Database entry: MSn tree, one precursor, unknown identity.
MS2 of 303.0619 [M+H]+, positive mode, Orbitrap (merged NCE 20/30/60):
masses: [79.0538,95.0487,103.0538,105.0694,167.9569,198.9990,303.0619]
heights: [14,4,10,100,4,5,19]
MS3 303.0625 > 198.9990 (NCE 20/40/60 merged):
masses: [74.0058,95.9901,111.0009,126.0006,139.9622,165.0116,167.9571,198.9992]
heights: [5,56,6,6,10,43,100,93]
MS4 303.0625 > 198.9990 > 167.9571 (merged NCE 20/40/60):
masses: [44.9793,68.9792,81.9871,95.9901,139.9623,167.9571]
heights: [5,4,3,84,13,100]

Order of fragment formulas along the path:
C15H15N2OS2+ -(C8H8)-> C7H7N2OS2+ -(CH5N)-> C6H2NOS2+
{"formula": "C15H14N2OS2", "smiles": "Cn1c(SCCc2ccccc2)nc2ccsc2c1=O"}
